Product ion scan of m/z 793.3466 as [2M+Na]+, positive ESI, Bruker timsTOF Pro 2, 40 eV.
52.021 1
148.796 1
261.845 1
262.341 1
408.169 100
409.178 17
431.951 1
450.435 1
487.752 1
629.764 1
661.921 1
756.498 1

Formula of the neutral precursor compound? C21H24FN3O3
Assigned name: 2-(4-fluorophenoxy)-N-{[4-(4-methylpiperazine-1-carbonyl)phenyl]methyl}acetamide
Annotation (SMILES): CN1CCN(C(=O)c2ccc(CNC(=O)COc3ccc(F)cc3)cc2)CC1
